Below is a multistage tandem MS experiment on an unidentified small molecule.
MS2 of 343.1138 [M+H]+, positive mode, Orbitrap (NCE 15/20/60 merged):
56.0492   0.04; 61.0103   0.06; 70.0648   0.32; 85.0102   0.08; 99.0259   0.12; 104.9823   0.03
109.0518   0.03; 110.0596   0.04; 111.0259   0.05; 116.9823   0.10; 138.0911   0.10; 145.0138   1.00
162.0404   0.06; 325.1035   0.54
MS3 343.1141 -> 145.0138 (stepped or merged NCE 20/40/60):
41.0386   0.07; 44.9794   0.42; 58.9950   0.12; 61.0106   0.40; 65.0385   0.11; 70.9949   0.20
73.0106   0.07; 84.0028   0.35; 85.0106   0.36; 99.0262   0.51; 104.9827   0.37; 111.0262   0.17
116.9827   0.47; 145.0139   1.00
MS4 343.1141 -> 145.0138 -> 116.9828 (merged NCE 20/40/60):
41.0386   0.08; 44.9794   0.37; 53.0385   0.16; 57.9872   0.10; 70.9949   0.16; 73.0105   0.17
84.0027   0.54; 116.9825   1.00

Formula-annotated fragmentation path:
C15H23N2O3S2+ -(C9H14N2O3)-> C6H9S2+ -(C2H4)-> C4H5S2+
- Formula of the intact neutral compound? C15H22N2O3S2
- Annotation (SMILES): CCOc1ccccc1NC(=O)NCC1(O)CSCCSC1
